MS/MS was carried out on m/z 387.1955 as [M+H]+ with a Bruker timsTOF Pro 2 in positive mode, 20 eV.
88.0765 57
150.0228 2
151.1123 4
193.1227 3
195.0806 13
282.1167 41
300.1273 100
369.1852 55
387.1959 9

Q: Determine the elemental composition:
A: C18H30N2O5S
Q: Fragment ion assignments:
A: 369.1852 C18H29N2O4S+; 300.1273 C14H22NO4S+; 282.1167 C14H20NO3S+; 193.1227 C12H17O2+; 151.1123 C10H15O+; 88.0765 C4H10NO+
Q: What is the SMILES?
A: O=C(CC12CC3CC(CC(O)(C3)C1)C2)NCCS(=O)(=O)N1CCOCC1
